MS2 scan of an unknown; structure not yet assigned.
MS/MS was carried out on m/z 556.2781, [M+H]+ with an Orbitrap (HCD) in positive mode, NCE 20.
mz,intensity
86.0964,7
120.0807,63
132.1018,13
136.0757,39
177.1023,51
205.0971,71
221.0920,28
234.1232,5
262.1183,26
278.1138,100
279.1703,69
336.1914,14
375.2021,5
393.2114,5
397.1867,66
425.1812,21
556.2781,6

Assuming [M+H]+, what neutral mass results? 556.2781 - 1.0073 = 555.2708 Da.
formula_candidates=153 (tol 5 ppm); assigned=C28H37N5O7; error=+2.7 ppm; rdbe=13
Reading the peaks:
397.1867 C21H25N4O4+, loss of C7H13NO3
279.1703 C15H23N2O3+, loss of C13H15N3O4
278.1138 C13H16N3O4+, loss of C15H22N2O3
262.1183 C13H16N3O3+, loss of C15H22N2O4
221.0920 C11H13N2O3+, loss of C17H25N3O4
205.0971 C11H13N2O2+, loss of C17H25N3O5
177.1023 C10H13N2O+, loss of C18H25N3O6
136.0757 C8H10NO+, loss of C20H28N4O6; tyrosine immonium
120.0807 C8H10N+, loss of C20H28N4O7; phenylalanine immonium
The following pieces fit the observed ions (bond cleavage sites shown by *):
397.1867 *C(Cc1ccccc1)NC(=O)CNC(=O)CNC(=O)C(N)Cc1ccc(O)cc1
279.1703 *NC(Cc1ccccc1)C(=O)NC(CC(C)C)C(=O)O
278.1138 *C(=O)CNC(=O)CNC(=O)C(N)Cc1ccc(O)cc1
221.0920 *C(=O)CNC(=O)C(N)Cc1ccc(O)cc1
The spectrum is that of Leu-enkephalin, C28H37N5O7, SMILES c1ccccc1CC(NC(=O)CNC(=O)CNC(=O)C(N)Cc1ccc(O)cc1)C(=O)NC(CC(C)C)C(=O)O.
Class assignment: Organic acids and derivatives > Carboxylic acids and derivatives > Amino acids, peptides, and analogues
